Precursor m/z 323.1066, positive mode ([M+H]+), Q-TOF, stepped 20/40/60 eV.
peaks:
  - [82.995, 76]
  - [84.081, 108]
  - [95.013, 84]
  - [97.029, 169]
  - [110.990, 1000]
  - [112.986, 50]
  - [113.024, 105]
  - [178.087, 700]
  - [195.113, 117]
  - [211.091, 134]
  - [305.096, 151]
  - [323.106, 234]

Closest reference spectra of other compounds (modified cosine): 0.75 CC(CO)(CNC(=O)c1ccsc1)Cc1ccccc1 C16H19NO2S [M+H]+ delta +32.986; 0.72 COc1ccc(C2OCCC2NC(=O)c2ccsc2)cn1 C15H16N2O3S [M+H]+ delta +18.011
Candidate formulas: C10H21F2O7P (+0.1 ppm), C15H18N2O4S (+1.8 ppm), C10H16ClF5N4 (+3.0 ppm), C16H19O5P (+7.2 ppm), C21H13F3 (+7.4 ppm); 68 CHNOPSFCl formulas within 10 ppm
Suggest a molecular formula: C15H18N2O4S
Name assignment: 1-[4-(thiophene-3-amido)piperidine-1-carbonyl]cyclopropane-1-carboxylic acid
Output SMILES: O=C(NC1CCN(C(=O)C2(C(=O)O)CC2)CC1)c1ccsc1
